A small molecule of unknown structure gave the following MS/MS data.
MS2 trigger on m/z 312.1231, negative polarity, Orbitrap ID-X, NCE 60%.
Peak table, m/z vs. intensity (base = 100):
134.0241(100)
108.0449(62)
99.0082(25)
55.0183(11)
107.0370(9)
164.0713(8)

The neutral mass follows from [M-H]- as 312.1231 + 1.0073 = 313.1304 Da.
We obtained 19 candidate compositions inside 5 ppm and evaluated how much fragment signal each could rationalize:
C12H20N5O3P 0.0 ppm, 100%
C11H16FN7O3 +1.6 ppm, 100%
C18H19NO4 -3.3 ppm, 100%
Result: C18H19NO4 (-3.3 ppm, RDBE 10). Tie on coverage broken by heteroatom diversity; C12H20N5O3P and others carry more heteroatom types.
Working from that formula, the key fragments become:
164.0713 C9H10NO2-, loss of C9H8O2
134.0241 C7H4NO2-, loss of C11H14O2
108.0449 C6H6NO-, loss of C12H12O3
107.0370 C6H5NO-, loss of C12H13O3
99.0082 C4H3O3-, loss of C14H15NO
55.0183 C3H3O-, loss of C15H15NO3
All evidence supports C18H19NO4 with the connectivity COc1cccc(NC(=O)C2C(C(=O)O)C3C=CC2C32CC2)c1.
This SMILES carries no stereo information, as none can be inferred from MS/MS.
